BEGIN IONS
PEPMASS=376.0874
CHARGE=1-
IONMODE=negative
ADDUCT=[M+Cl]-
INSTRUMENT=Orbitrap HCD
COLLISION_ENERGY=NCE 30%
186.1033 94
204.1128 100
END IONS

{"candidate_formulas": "C12H21ClF5NO2 (-0.3 ppm), C20H20ClNO2 (-0.8 ppm), C10H20F5N3O2S (-4.8 ppm); 32 CHNOPSFCl formulas within 5 ppm", "formula": "C20H20ClNO2", "groups": "amide; benzene ring; furan; aryl chloride", "smiles": "CC(Cc1cc2ccccc2o1)NC(=O)CCc1cccc(Cl)c1", "name": "N-[1-(1-benzofuran-2-yl)propan-2-yl]-3-(3-chlorophenyl)propanamide"}
